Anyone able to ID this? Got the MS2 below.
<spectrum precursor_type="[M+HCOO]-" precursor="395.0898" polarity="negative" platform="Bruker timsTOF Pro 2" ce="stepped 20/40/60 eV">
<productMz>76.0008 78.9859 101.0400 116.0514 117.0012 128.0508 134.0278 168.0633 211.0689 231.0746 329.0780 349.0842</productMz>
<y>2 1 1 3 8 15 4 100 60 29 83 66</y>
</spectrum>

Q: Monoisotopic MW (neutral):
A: 350.0912
Q: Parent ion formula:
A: C15H18F3N2O5S-
Q: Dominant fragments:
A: 349.0842 C14H16F3N2O3S-, 329.0780 C14H15F2N2O3S-, 231.0746 C10H10F3N2O-, 211.0689 C10H9F2N2O-, 168.0633 C9H8F2N-
Q: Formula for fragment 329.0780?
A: C14H15F2N2O3S-
Q: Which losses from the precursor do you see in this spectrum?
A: CH2O2 (formic acid from the adduct) to 349.0842
Q: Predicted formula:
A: C14H17F3N2O3S
Q: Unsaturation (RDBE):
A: 6
Q: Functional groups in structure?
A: urea, benzene ring, trifluoromethyl
Q: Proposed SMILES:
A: O=C(NC1CCS(=O)(=O)C1)NC(Cc1ccccc1)C(F)(F)F
